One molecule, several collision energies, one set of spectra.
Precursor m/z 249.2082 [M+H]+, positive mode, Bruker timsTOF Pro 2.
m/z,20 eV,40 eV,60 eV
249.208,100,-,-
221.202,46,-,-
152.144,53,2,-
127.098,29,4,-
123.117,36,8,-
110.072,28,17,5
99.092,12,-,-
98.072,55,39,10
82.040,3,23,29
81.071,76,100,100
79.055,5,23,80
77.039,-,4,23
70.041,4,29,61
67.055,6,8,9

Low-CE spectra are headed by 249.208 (C14H25N4+); high-CE spectra are headed by 81.071 (C6H9+).
1. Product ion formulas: 152.144 C10H18N+; 127.098 C5H11N4+; 123.117 C9H15+; 110.072 C5H8N3+; 98.072 C4H8N3+; 82.040 C3H4N3+; 81.071 C6H9+; 79.055 C6H7+
2. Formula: C14H24N4
3. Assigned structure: CCn1nncc1CNC1CC2(CCCCC2)C1
4. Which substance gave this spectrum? N-[(1-ethyl-1H-1,2,3-triazol-5-yl)methyl]spiro[3.5]nonan-2-amine
